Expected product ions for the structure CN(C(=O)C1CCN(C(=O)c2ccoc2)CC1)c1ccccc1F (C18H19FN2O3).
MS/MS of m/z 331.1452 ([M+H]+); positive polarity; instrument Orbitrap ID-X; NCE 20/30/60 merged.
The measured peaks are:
      m/z intensité attribution
=============================
 331.1453         8 C18H20FN2O3+
 206.0813        42 C11H12NO3+
 178.0864        51 C10H12NO2+
 126.0713         2   C7H9FN+
 124.0392         2  C6H6NO2+
  95.0125       100   C5H3O2+
